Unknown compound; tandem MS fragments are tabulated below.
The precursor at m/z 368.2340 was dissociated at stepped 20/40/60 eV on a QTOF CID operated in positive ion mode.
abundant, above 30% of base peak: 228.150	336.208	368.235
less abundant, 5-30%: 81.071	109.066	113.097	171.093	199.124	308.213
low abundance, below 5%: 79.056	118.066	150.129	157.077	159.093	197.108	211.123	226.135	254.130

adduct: [M+H]+
neutral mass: 367.2260
neutral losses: CH4O (methanol) to 336.208
formula: C22H29N3O2
rdbe: 10
groups: amide; methoxy; benzene ring; piperidine; imidazole
name: 1-(1-methoxycyclohexanecarbonyl)-3-(4-phenyl-1H-imidazol-2-yl)piperidine
smiles: COC1(C(=O)N2CCCC(c3nc(-c4ccccc4)c[nH]3)C2)CCCCC1
